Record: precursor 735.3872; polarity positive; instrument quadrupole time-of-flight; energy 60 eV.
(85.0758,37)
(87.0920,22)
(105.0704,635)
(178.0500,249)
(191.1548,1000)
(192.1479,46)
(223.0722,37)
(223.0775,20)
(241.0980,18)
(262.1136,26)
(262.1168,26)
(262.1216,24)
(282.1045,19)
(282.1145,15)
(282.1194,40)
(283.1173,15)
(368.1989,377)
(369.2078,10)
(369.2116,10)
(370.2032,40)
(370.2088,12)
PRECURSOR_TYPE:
[2M+H]+
Suggest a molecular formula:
C21H25N3O3
Write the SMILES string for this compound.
CC(=O)Nc1ccc(O)c(C(=O)N2CCN(Cc3cccc(C)c3)CC2)c1
